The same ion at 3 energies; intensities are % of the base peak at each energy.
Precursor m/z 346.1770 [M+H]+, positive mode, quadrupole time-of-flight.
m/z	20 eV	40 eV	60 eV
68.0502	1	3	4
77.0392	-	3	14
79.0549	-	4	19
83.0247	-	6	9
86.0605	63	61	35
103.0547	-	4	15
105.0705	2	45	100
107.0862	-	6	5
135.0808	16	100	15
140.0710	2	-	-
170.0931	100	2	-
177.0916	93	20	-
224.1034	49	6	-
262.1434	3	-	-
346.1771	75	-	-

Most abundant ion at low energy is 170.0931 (C7H12N3O2+); at high energy it is 105.0705 (C8H9+).
Which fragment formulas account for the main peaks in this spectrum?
224.1034 C10H14N3O3+; 177.0916 C11H13O2+; 170.0931 C7H12N3O2+; 135.0808 C9H11O+; 105.0705 C8H9+; 103.0547 C8H7+; 86.0605 C4H8NO+; 79.0549 C6H7+
Elemental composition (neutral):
C18H23N3O4
Best-matching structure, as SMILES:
Cc1ccc(OCCC(=O)N2CC(O)CC2c2nc(C)no2)c(C)c1
